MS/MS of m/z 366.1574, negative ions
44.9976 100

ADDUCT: [M+HCOO]-
FORMULA: C18H19N5O
GROUPS: amide; benzene ring; pyrrolidine
SMILES: O=C(Cn1cccc1)N1CCC(n2cc(-c3ccccc3)nn2)C1
INSTRUMENT: Orbitrap ID-X
COLLISION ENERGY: 20% (normalized)
